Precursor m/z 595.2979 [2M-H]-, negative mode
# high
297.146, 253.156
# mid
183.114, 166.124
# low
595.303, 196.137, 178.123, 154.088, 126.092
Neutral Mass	298.1529
Formula	C14H22N2O5
Precursor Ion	C28H43N4O10-
Fragments	297.146 C14H21N2O5-, 253.156 C13H21N2O3-, 183.114 C9H15N2O2-, 166.124 C10H16NO-
Name	3-[(3aR,7aR)-7a-(methylcarbamoyl)-octahydropyrano[3,4-c]pyrrol-2-yl]-2,2-dimethyl-3-oxopropanoic acid
Smiles	CNC(=O)C12CCOCC1CN(C(=O)C(C)(C)C(=O)O)C2
Instrument	Bruker timsTOF Pro 2
Collision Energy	20/40/60 eV combined
Ccs	228.9
